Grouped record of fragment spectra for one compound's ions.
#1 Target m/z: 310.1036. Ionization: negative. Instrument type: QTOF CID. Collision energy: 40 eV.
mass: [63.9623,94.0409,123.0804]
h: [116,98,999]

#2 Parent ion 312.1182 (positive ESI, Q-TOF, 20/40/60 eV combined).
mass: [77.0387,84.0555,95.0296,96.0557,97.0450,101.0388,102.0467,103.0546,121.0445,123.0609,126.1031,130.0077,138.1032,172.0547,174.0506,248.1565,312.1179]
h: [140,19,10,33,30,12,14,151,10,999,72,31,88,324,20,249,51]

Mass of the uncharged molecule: 311.1109 from 310.1036 as [M-H]-; 311.1109 from 312.1182 as [M+H]+.
{"formula": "C14H18FN3O2S", "fragments": "from the [M-H]- precursor, 94.0409 C4H4N3-, 63.9623 O2S-", "smiles": "CCCc1cc(NS(=O)(=O)Cc2ccc(C)c(F)c2)n[nH]1"}
